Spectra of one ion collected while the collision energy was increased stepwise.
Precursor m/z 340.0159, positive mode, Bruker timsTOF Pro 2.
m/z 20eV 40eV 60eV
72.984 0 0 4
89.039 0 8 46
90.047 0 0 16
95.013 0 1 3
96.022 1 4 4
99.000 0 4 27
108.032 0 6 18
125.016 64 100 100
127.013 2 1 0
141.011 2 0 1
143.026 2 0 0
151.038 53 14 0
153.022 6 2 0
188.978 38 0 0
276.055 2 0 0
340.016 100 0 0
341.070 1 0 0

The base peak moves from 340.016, C13H11ClN3O4S+, at the lowest energy to 125.016, C7H6Cl+, at the highest.
- Ion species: [M+H]+
- Formula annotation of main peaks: 188.978 C7H6ClO2S+, 125.016 C7H6Cl+, 90.047 C7H6+, 89.039 C7H5+
- Molecular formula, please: C13H10ClN3O4S
- What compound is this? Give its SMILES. Cc1c(Cl)cccc1S(=O)(=O)Nc1nnc(-c2ccco2)o1
